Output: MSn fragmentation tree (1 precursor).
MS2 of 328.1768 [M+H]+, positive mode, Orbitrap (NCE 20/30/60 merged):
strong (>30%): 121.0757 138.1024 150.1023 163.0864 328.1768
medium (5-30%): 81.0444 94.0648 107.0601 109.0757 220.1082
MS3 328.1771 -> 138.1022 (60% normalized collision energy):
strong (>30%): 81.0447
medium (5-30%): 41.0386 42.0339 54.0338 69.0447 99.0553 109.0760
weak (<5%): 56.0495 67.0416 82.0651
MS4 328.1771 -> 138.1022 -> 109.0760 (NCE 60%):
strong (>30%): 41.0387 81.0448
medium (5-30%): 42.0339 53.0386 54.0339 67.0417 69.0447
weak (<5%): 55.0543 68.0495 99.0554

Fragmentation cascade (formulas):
C17H22N5O2+ -(C10H10N2O2)-> C7H12N3+ -(CH3N)-> C6H9N2+
1. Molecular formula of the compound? C17H21N5O2
2. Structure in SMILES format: CC(=O)Nc1cccc(NC(=O)CN2Cc3cn[nH]c3C(C)C2)c1
3. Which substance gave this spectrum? N-(3-acetamidophenyl)-2-{7-methyl-2H,4H,5H,6H,7H-pyrazolo[4,3-c]pyridin-5-yl}acetamide
